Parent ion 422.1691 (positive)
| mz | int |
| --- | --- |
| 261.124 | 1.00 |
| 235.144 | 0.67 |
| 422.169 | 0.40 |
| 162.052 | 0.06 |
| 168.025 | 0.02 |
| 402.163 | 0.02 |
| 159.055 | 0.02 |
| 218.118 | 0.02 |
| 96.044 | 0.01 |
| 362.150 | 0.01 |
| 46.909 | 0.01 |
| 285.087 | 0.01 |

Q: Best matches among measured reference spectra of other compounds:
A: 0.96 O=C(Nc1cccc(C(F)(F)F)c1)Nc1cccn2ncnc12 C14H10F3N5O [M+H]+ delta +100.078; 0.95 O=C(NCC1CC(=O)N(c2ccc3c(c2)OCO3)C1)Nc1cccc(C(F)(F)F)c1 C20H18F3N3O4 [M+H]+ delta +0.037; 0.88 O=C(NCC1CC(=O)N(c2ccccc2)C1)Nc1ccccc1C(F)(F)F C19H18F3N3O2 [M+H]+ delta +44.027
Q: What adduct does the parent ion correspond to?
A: [M+H]+
Q: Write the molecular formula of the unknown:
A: C21H22F3N3O3
Q: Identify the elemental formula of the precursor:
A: C21H23F3N3O3+
Q: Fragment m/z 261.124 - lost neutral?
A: C7H6F3N
Q: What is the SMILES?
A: CCOc1ccc(N2CC(CNC(=O)Nc3ccc(C(F)(F)F)cc3)CC2=O)cc1
Q: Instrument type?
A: Orbitrap ID-X
Q: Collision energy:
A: NCE 20
